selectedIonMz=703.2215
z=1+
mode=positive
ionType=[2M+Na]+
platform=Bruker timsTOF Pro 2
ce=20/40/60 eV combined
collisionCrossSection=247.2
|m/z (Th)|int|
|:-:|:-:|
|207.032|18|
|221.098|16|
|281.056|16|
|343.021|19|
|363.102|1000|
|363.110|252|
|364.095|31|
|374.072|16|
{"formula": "C15H15F3N4O2", "smiles": "C(NC(=O)CNc1cccc(C(F)(F)F)c1)c1nc(C2CC2)no1"}
